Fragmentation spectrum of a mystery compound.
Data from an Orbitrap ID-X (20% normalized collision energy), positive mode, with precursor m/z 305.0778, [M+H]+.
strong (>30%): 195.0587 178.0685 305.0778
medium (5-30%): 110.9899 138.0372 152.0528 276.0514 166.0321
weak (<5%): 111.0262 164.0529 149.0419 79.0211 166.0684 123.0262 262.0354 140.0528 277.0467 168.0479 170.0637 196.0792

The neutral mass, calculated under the [M+H]+ assumption, is 305.0778 - 1.0073 = 304.0705 Da.
We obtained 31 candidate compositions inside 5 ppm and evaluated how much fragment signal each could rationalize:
C15H16N2OS2 +0.4 ppm, 100%
C7H18ClFN6S2 -0.6 ppm, 79%
C12H17FN2O2S2 -3.4 ppm, 95%
C12H14F2N2O3S +4.0 ppm, 95%
C15H16N2OS2 explains the most fragment signal, so it is taken as the formula (+0.4 ppm, 9 rings plus double bonds).
How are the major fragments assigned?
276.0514 C14H14NOS2+, loss of CH3N
195.0587 C9H11N2OS+, loss of C6H6S
178.0685 C10H12NS+, loss of C5H5NOS
166.0321 C8H8NOS+, loss of C7H9NS
152.0528 C8H10NS+, loss of C7H7NOS
138.0372 C7H8NS+, loss of C8H9NOS
110.9899 C5H3OS+, loss of C10H14N2S
Pieces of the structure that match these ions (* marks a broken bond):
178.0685 *CC(C*)N1CCc2sccc2C1
166.0321 *C1CN(C(=O)c2ccsc2)C1
152.0528 *C(*)N1CCc2sccc2C1
138.0372 *N1CCc2sccc2C1
Output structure O=C(c1ccsc1)N1CC(N2CCc3sccc3C2)C1, formula C15H16N2OS2.
